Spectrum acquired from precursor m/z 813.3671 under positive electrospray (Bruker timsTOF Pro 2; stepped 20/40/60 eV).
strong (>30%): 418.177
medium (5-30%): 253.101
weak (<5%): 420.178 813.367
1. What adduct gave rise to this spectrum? [2M+Na]+
2. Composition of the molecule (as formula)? C19H29N3O4S
3. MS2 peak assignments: 418.177 C19H29N3NaO4S+
